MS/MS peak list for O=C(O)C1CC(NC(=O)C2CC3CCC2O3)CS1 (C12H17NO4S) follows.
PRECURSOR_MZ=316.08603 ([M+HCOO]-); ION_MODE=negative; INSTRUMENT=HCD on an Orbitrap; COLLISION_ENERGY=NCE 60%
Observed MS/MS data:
41.00283 4 C2HO-
41.99808 10 CNO-
43.01849 4 C2H3O-
46.99562 3 CH3S-
58.99558 100 C2H3S-
74.00650 22 C2H4NS-
84.04496 5 C4H6NO-
96.04496 8 C5H6NO-
97.06547 3 C6H9O-
123.04473 3 C7H7O2-
124.07625 4 C7H10NO-
136.07617 5 C8H10NO-
139.07596 8 C8H11O2-
140.07115 52 C7H10NO2-
170.06386 3 C8H12NOS-
180.10240 31 C10H14NO2-
182.06392 4 C9H12NOS-
198.05878 21 C9H12NO2S-
226.09015 14 C11H16NO2S-
